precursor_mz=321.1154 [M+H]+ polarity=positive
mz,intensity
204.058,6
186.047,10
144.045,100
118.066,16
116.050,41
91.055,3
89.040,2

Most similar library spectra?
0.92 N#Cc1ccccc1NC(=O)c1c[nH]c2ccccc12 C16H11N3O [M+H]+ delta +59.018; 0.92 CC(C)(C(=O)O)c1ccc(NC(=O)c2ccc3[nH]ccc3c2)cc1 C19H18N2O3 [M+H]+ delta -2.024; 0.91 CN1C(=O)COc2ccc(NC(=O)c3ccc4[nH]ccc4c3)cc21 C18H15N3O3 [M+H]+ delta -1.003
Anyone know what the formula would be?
C18H13FN4O
Best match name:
N-[3-(2-fluorophenyl)-1H-pyrazol-4-yl]-1H-indole-5-carboxamide
Report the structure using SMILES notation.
O=C(Nc1c[nH]nc1-c1ccccc1F)c1ccc2[nH]ccc2c1
Which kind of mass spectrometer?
Bruker timsTOF Pro 2
Which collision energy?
40 eV
Collision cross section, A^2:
175.6
